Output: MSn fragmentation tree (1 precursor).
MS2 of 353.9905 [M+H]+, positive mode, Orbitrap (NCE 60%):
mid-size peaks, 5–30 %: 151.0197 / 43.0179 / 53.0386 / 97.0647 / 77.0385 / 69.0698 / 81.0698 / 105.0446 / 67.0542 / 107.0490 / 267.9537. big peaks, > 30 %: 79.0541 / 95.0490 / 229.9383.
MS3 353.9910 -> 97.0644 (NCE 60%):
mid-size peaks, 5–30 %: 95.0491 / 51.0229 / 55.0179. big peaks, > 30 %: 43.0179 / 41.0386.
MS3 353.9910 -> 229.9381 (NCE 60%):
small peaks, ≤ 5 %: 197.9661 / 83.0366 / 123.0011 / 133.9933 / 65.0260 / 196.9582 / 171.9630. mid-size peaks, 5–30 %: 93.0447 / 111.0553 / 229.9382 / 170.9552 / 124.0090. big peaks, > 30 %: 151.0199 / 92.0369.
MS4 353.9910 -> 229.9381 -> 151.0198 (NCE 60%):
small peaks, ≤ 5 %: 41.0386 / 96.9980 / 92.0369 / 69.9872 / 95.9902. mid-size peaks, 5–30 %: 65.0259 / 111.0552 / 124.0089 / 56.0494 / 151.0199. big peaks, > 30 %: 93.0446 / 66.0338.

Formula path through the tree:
C13H13BrN3O2S+ -(C7H4BrN3OS)-> C6H9O+
C13H13BrN3O2S+ -(C7H8O2)-> C6H5BrN3S+ -(Br)-> C6H5N3S+
Formula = C13H12BrN3O2S
Smiles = O=C1OC(CSc2nc3ncc(Br)cc3[nH]2)CC12CC2
